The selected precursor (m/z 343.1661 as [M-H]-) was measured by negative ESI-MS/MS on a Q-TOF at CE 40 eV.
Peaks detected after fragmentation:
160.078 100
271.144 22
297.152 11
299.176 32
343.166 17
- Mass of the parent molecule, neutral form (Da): 344.1736
- Propose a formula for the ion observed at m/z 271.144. C16H19N2O2-
- Neutral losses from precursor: CO2 (carbon dioxide) to 299.176
- What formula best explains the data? C19H24N2O4
- Degree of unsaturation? 9
- Identify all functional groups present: carboxylic acid, amide, lactam, benzene ring, piperidine
- Predicted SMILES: O=C(O)CCC1CCCN(C(=O)c2ccc(N3CCCC3=O)cc2)C1
- Give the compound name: 3-{1-[4-(2-oxopyrrolidin-1-yl)benzoyl]piperidin-3-yl}propanoic acid
